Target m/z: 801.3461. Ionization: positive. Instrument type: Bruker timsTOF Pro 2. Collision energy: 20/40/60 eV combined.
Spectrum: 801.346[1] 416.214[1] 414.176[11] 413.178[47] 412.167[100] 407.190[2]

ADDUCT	[2M+Na]+
FORMULA	C20H27N3O3S
